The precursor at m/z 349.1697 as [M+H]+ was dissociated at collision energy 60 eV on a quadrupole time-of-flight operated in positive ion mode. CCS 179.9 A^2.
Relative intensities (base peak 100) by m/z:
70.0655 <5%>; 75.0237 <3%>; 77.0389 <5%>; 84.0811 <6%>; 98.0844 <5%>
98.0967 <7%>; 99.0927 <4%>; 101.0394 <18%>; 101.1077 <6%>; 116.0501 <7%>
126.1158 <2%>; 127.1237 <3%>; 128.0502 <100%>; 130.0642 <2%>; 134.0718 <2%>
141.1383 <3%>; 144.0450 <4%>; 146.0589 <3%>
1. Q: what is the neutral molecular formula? C17H24N4O2S
2. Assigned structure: CC(CNS(=O)(=O)c1cccc2cnccc12)N1CCN(C)CC1
